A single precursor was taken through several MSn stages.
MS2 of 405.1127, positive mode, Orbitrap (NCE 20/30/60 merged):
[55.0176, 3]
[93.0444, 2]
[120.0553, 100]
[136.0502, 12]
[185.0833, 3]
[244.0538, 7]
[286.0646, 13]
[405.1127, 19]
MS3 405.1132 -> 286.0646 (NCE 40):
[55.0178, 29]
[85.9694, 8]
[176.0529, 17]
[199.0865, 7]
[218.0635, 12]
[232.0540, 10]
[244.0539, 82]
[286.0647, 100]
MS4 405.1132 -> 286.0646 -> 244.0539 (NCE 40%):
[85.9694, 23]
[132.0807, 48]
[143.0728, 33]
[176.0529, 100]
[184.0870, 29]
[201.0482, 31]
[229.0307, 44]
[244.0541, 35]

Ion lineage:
C20H17N6O2S+ -(C6H5N3)-> C14H12N3O2S+ -(C2H2O)-> C12H10N3OS+
adduct	[M+H]+
formula	C20H16N6O2S
smiles	Cc1sc(NC(=O)c2nccn3ccnc23)nc1-c1ccc2c(c1)CCC(=O)N2
